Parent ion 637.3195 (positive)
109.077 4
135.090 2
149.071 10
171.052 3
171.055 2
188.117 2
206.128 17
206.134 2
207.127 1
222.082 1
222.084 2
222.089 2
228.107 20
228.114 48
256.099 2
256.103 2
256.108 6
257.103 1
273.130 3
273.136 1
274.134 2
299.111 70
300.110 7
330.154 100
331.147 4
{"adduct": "[2M+Na]+", "formula": "C14H21N5O3", "precursor_ion": "C28H42N10NaO6+", "fragments": "330.154 C14H21N5NaO3+, 299.111 C13H16N4NaO3+, 206.128 C11H16N3O+, 149.071 C8H9N2O+, 109.077 C6H9N2+", "groups": "amide, imide, tertiary amine, urea, pyridine", "smiles": "CNC(=O)NC(=O)C(C)N(C)CC(=O)Nc1cccc(C)n1", "instrument": "Bruker timsTOF Pro 2", "collision_energy": "stepped 20/40/60 eV", "ccs": "240.6"}
